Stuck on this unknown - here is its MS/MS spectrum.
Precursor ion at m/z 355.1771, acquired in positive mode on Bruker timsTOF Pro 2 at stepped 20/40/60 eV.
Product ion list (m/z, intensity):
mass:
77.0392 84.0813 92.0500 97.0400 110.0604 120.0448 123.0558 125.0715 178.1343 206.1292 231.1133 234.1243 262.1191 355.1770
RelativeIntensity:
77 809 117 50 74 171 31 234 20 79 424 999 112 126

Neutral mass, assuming [M+H]+: 355.1771 - 1.0073 = 354.1698 Da.
Got 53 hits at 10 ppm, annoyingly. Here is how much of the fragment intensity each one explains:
C12H22N10OS -0.1 ppm, 100%
C16H23FN4O4 -1.4 ppm, 100%
C19H22N4O3 +1.8 ppm, 100%
C17H27N2O4P -2.9 ppm, 100%
C14H23ClN8O +4.2 ppm, 100%
Result: C19H22N4O3 (+1.8 ppm, RDBE 11). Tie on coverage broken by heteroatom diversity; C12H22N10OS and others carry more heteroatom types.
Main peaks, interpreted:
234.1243 C12H16N3O2+, loss of C7H7NO
231.1133 C13H15N2O2+, loss of C6H8N2O
125.0715 C6H9N2O+, loss of C13H14N2O2
120.0448 C7H6NO+, loss of C12H17N3O2
84.0813 C5H10N+, loss of C14H13N3O3; tetrahydropyridinium (piperidine type)
Likely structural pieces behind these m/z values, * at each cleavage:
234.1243 *C(=O)N1CCCCC1c1nnc(C2CCC2)o1
231.1133 *C1CCCCN1C(=O)C(=O)Nc1ccccc1
125.0715 *c1nnc(C2CCC2)o1
120.0448 *C(=O)Nc1ccccc1
All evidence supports C19H22N4O3 with the connectivity O=C(Nc1ccccc1)C(=O)N1CCCCC1c1nnc(C2CCC2)o1.
